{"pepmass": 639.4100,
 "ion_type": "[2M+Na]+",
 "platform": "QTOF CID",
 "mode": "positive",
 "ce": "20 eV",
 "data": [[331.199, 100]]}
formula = C17H28N2O3
fragments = 331.199 C17H28N2NaO3+
